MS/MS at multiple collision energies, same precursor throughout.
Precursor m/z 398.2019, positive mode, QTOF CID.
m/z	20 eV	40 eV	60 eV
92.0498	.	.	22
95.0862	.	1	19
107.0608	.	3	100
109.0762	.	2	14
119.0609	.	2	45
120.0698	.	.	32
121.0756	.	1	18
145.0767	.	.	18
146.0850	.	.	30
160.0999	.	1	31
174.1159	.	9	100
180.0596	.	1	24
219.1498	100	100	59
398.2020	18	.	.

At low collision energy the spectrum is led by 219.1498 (C13H19N2O+); at high energy, 174.1159 (C11H14N2+) takes over.
- How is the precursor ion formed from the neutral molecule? [M+H]+
- Give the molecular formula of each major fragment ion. 219.1498 C13H19N2O+, 180.0596 C8H10N3S+, 174.1159 C11H14N2+, 160.0999 C10H12N2+, 146.0850 C9H10N2+, 145.0767 C9H9N2+, 121.0756 C7H9N2+, 120.0698 C7H8N2+
- Empirical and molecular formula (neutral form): C21H27N5OS
- SMILES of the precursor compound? n1cnc2sc(CC)cc2c1NCc1ccc(N2CCCCC2CCO)nc1
- Compound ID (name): 2-(1-{5-[({6-ethylthieno[2,3-d]pyrimidin-4-yl}amino)methyl]pyridin-2-yl}piperidin-2-yl)ethan-1-ol
